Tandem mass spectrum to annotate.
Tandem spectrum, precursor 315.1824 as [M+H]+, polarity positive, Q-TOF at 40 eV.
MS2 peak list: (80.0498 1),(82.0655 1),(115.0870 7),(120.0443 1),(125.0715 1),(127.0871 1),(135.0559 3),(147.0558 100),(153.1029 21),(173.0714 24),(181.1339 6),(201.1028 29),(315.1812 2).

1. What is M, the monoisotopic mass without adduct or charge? 314.1743
2. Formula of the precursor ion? C17H23N4O2+
3. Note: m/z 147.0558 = C8H7N2O+
4. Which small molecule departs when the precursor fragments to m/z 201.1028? C5H10N2O
5. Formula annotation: C17H22N4O2
6. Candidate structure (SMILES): CCN1CCN(C2CCN(c3nc4ccccc4o3)CC2)C1=O
